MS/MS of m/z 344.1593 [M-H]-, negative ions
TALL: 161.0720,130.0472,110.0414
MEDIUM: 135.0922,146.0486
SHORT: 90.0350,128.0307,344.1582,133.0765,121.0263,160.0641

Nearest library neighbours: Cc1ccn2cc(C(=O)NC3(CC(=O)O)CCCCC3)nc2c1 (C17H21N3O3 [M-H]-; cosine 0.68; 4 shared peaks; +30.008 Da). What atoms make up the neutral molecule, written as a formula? C16H22F3N3O2. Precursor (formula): C16H21F3N3O2-. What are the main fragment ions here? 161.0720 C9H9N2O-, 146.0486 C8H6N2O-, 135.0922 C8H11N2-, 130.0472 C6H6F2N-. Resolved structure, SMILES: COC1(C(F)(F)F)CCN(C(=O)Nc2c(C)cc(C)nc2C)CC1. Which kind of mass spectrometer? Bruker timsTOF Pro 2. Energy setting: 40 eV. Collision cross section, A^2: 179.2.
